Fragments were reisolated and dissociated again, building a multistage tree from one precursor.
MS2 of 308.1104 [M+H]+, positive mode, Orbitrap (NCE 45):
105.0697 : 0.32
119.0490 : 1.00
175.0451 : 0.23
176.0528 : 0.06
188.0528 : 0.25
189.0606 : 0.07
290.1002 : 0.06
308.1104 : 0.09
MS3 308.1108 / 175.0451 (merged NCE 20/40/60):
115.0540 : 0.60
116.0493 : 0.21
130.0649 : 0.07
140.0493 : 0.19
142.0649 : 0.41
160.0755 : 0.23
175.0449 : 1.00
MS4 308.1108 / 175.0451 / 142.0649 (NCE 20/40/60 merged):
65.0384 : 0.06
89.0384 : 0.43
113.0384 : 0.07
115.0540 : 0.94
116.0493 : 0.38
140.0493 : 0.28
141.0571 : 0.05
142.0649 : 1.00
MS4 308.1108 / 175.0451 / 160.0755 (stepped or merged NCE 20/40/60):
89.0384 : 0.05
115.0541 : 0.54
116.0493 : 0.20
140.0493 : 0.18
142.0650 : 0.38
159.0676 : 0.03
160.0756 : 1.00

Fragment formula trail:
C19H18NOS+, minus C9H9O gives C10H9NS+, minus HS gives C10H8N+
What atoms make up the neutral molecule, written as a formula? C19H17NOS. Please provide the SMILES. Cc1ccc(C(=O)CSc2cc(C)c3ccccc3n2)cc1. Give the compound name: 1-(4-methylphenyl)-2-[(4-methyl-2-quinolinyl)sulfanyl]ethanone.
